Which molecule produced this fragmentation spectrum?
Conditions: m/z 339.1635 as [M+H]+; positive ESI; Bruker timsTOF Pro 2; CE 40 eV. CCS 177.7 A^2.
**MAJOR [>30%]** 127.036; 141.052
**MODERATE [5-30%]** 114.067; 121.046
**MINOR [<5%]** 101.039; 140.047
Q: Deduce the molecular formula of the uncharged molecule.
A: C16H20F2N4O2
Q: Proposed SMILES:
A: Cc1nc(CNC(=O)NC(c2ccc(F)cc2F)C(C)(C)C)no1
